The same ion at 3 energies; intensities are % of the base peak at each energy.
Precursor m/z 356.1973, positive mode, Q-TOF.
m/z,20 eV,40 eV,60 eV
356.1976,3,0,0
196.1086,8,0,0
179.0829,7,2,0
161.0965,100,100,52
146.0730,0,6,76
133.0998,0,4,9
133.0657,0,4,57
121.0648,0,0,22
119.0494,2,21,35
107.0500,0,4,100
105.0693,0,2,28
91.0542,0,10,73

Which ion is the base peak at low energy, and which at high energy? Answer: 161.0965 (C11H13O+) and 107.0500 (C7H7O+), respectively.
- Which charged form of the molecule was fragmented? [M+H]+
- Molecular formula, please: C20H25N3O3
- What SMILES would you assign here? CC1(C)CC(NC(=O)c2c[nH]nc2C2CCOCC2)c2ccccc2O1
